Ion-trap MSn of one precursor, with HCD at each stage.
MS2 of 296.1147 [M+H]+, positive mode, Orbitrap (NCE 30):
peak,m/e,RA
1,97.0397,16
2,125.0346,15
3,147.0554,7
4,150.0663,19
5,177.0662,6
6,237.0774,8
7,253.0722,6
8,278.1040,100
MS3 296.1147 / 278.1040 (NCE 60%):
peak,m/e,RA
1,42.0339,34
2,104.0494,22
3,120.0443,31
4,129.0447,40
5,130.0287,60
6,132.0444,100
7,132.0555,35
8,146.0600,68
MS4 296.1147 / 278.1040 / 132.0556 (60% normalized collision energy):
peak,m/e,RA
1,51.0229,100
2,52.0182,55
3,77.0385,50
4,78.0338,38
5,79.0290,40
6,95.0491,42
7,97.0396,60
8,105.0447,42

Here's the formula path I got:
C15H14N5O2+, minus H2O gives C15H12N5O+, minus C8H6N2O gives C7H6N3+
FORMULA: C15H13N5O2
NAME: N-methyl-N-[(4-oxo-3,4-dihydroquinazolin-2-yl)methyl]pyrazine-2-carboxamide
SMILES: CN(Cc1nc(=O)c2ccccc2[nH]1)C(=O)c1cnccn1
